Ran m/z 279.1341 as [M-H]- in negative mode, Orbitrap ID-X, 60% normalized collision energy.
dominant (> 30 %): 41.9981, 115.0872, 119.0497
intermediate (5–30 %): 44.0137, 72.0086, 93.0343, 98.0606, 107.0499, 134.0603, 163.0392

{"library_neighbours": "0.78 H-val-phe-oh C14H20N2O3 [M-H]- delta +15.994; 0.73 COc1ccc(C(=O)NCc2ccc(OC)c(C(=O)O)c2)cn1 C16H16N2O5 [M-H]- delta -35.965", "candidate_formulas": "C9H21ClN6O2 (-0.3 ppm), C12H22F2N2OS (-2.5 ppm), C14H20N2O4 (-3.3 ppm); 7 CHNOPSFCl formulas within 5 ppm", "formula": "C14H20N2O4", "precursor_ion": "C14H19N2O4-", "diagnostic_ions": "41.9981 = cyanate", "class": "Carboxylic acids and derivatives / Amino acids, peptides, and analogues", "groups": "carboxylic acid, amide, phenol, primary amine, benzene ring", "smiles": "CC(C)C(N)C(=O)NC(Cc1ccc(O)cc1)C(=O)O", "name": "Val-Tyr"}
